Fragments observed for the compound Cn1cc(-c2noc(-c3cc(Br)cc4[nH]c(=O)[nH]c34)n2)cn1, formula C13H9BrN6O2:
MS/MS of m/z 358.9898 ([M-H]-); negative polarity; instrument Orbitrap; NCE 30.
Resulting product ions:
[(78.9184,100%)  (251.9417,96%)  (315.9848,92%)  (279.0639,75%)  (358.9905,71%)  (273.9501,39%)  (251.0686,31%)  (254.9863,23%)  (274.9570,21%)  (41.9981,21%)  (300.9612,20%)  (252.0529,18%)  (288.9736,17%)  (208.9357,16%)  (264.0400,15%)  (299.9528,12%)]
